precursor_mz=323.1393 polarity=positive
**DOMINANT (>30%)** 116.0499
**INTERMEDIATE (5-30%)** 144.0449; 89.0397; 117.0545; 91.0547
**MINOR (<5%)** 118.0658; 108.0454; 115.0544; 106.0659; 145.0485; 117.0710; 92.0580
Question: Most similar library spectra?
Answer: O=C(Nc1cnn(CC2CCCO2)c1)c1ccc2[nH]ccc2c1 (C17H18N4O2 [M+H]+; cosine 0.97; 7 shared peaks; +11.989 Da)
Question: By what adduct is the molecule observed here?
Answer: [M+H]+
Question: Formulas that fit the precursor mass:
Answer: C19H18N2O3 (+0.9 ppm), C14H19ClN6O (+3.5 ppm), C13H19N6O2P (+4.1 ppm), C11H22F4N2O2S (-5.6 ppm); 50 CHNOPSFCl formulas within 10 ppm
Question: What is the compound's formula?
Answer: C19H18N2O3
Question: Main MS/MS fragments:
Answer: 144.0449 C9H6NO+, 118.0658 C8H8N+, 116.0499 C8H6N+
Question: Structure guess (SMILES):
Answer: CC(C)(C(=O)O)c1ccc(NC(=O)c2ccc3[nH]ccc3c2)cc1
Question: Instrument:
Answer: Bruker timsTOF Pro 2
Question: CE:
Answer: 60 eV
Question: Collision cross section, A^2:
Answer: 185.9
